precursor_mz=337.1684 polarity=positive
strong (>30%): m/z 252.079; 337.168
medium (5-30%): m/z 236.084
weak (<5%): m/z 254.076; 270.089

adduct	[M+H]+
candidate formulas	C18H25ClN2O2 (+2.0 ppm), C19H20N4O2 (+7.4 ppm), C9H18F2N10O2 (+8.6 ppm); 44 CHNOPSFCl formulas within 10 ppm
formula	C18H25ClN2O2
smiles	C=C(C)CN(C)C(=O)c1cc(CNC(=O)C(C)(C)C)ccc1Cl
instrument	Bruker timsTOF Pro 2
collision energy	20 eV
ccs	181.1
